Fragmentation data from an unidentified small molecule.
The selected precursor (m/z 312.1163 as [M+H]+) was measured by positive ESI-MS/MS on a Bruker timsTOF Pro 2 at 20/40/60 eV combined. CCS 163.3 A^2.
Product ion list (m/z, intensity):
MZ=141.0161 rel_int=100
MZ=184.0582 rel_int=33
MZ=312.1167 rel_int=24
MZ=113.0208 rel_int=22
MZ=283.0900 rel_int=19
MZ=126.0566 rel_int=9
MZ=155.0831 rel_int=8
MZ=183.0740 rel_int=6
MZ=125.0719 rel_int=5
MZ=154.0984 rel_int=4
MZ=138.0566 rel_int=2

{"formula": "C14H15F2N3O3", "smiles": "N1CC(C(=O)NCCNC(=O)c2ccc(F)cc2F)CC1=O"}
